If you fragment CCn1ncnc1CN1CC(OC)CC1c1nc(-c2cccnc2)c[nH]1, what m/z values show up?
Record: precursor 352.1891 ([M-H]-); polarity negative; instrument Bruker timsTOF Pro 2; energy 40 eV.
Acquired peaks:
strong (>30%): 157.0645 170.0723 [C10H8N3-] 196.0875 [C12H10N3-] 209.0834 [C12H9N4-] 223.0988 [C13H11N4-] 255.1249 [C14H15N4O-] 352.1876 [C18H22N7O-]
medium (5-30%): 144.0576 [C8H6N3-] 210.0906 221.0835 [C13H9N4-] 318.1478 [C17H16N7-] 320.1620 [C17H18N7-]
Collision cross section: 195.9
